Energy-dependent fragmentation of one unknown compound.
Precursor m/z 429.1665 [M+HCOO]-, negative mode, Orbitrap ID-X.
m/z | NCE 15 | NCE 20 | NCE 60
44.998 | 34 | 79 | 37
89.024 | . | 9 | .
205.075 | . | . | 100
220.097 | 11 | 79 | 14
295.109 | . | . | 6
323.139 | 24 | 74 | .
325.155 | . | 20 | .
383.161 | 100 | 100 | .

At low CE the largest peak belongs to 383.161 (C21H23N2O5-); by high CE, 205.075 (C11H11NO3-) is largest.
fragments	383.161 C21H23N2O5-; 325.155 C19H21N2O3-; 323.139 C19H19N2O3-; 220.097 C12H14NO3-; 205.075 C11H11NO3-
formula	C21H24N2O5
smiles	COc1ccc(NC(=O)COc2ccc(C(=O)N3CCCC3)cc2OC)cc1
